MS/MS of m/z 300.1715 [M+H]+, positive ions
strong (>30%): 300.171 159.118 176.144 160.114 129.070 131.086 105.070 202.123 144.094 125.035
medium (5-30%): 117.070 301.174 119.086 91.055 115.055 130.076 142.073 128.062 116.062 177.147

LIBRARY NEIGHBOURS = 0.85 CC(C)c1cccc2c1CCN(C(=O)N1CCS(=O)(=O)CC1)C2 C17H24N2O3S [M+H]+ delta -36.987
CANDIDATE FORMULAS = C12H24F3N3S (-0.3 ppm), C17H21N3O2 (+2.8 ppm), C14H25ClF3N (+4.9 ppm), C12H21F4N3O (+7.2 ppm); 21 CHNOPSFCl formulas within 10 ppm
FORMULA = C17H21N3O2
DIAGNOSTIC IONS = 91.055 = benzyl/tropylium
RDBE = 9
NAME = N-(5-methyl-1,2-oxazol-3-yl)-5-(propan-2-yl)-1,2,3,4-tetrahydroisoquinoline-2-carboxamide
SMILES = Cc1cc(NC(=O)N2CCc3c(cccc3C(C)C)C2)no1
INSTRUMENT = Bruker timsTOF Pro 2
COLLISION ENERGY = stepped 20/40/60 eV
CCS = 176.8
